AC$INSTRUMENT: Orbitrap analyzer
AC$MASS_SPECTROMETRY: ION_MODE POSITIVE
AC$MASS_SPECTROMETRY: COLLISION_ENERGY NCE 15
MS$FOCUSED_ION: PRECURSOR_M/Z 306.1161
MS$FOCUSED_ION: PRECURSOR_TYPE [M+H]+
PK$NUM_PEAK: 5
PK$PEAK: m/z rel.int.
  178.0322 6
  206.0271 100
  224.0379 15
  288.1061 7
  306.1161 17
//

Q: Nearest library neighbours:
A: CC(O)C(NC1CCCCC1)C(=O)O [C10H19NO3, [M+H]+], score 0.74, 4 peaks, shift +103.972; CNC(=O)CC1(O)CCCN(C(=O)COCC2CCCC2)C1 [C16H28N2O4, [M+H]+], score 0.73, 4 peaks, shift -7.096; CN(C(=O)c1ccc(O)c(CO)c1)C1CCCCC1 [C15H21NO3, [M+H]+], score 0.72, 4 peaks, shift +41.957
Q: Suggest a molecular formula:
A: C16H19NO3S
Q: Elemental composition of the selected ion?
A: C16H20NO3S+
Q: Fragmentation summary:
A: 288.1061 C16H18NO2S+, 224.0379 C10H10NO3S+, 206.0271 C10H8NO2S+, 178.0322 C9H8NOS+
Q: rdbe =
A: 8
Q: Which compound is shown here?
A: 3-(cyclohexylsulfinyl)-4-hydroxy-1-methyl-2(1H)-quinolinone
Q: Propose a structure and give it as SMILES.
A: Cn1c(=O)c([S+]([O-])C2CCCCC2)c(O)c2ccccc21
